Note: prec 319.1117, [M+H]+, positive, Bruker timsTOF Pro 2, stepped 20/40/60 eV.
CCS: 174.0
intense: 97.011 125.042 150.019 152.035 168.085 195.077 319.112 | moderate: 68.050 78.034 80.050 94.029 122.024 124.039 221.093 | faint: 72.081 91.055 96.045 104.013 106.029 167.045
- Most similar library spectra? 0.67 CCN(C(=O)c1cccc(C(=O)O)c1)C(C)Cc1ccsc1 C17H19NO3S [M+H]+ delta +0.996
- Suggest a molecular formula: C16H18N2O3S
- Does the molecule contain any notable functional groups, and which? carboxylic acid; amide; pyridine; thiophene
- Give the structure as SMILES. CCN(C(=O)c1cncc(C(=O)O)c1)C(C)Cc1ccsc1
- Exam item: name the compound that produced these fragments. 5-{ethyl[1-(thiophen-3-yl)propan-2-yl]carbamoyl}pyridine-3-carboxylic acid
